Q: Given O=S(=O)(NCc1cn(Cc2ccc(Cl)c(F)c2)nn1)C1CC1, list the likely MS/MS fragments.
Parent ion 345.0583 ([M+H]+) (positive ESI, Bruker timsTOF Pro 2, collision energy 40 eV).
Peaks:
<peaks>
107.030,3
128.990,3
133.046,4
134.053,6
143.006,100
156.001,12
161.064,15
195.026,7
</peaks>
CCS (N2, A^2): 180.1
